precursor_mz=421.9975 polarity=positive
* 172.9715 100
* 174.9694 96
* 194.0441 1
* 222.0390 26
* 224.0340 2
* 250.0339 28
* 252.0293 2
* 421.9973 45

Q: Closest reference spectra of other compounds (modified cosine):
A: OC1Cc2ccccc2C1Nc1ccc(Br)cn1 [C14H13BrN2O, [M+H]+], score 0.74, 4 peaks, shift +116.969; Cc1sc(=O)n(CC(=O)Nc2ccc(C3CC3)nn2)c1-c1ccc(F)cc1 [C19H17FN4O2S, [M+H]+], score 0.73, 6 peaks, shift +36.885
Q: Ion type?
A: [M+H]+
Q: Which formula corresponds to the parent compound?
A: C17H13BrFN3O2S
Q: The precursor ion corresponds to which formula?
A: C17H14BrFN3O2S+
Q: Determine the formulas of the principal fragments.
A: 250.0339 C12H9FNO2S+; 222.0390 C11H9FNOS+
Q: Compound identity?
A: N-(3-bromopyridin-4-yl)-2-[4-(4-fluorophenyl)-5-methyl-2-oxo-2,3-dihydro-1,3-thiazol-3-yl]acetamide
Q: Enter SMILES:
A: c1(-c2c(C)sc(=O)n2CC(=O)Nc2ccncc2Br)ccc(F)cc1
Q: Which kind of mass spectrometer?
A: Bruker timsTOF Pro 2
Q: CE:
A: 20 eV
Q: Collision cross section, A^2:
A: 189.5
